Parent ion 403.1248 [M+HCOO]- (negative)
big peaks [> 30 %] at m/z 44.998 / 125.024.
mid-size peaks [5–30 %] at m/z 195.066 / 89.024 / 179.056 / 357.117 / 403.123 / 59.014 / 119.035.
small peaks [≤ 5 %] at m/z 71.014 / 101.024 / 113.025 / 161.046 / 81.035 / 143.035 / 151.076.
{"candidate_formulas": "C16H22O9 (+0.6 ppm), C10H15FN10O4 (+1.2 ppm), C9H20ClFN8O4 (-3.9 ppm), C15H25F3O2S2 (+5.0 ppm); 45 CHNOPSFCl formulas within 5 ppm", "formula": "C16H22O9", "np_class": "Terpenoids; Monoterpenoids; Secoiridoid monoterpenoids", "groups": "lactone; alcohol; glycoside", "smiles": "C=CC1C(OC2OC(CO)C(O)C(O)C2O)OC=C2C(=O)OCCC21", "name": "Sweroside", "reported_from": "Swertia japonica, Lonicera japonica, Gentiana lutea and 73 more", "instrument": "Orbitrap ID-X", "collision_energy": "20% (normalized)"}
